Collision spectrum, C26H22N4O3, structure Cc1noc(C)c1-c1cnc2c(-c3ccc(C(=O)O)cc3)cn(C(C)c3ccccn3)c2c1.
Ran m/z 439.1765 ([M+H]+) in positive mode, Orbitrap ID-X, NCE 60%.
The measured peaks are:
ms2 = {
    96.0445: 0.09,
    106.0652: 1.00,
    219.0923: 0.09,
    221.1079: 0.15,
    246.1031: 0.11,
    248.1187: 0.11,
    265.0978: 0.08,
    288.1140: 0.11,
    292.1089: 0.14,
    293.0927: 0.07,
    304.0723: 0.15,
    334.1191: 0.18
}
